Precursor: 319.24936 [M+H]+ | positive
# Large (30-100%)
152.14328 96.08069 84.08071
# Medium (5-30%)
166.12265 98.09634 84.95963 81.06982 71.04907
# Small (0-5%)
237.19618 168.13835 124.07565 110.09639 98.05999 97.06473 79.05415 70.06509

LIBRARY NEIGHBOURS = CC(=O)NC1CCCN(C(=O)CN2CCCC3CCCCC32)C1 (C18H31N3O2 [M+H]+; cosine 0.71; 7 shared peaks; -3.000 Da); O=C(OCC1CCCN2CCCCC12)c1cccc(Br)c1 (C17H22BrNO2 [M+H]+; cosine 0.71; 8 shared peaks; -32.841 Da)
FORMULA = C18H30N4O
PRECURSOR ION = C18H31N4O+
DIAGNOSTIC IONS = 84.08071 = tetrahydropyridinium (piperidine type)
GROUPS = amide, tertiary amine, piperidine, pyrrolidine, imidazole
SMILES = Cc1nccn1CCCC(=O)N1CCC(CN2CCCC2)CC1
INSTRUMENT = Orbitrap ID-X
COLLISION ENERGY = NCE 60%
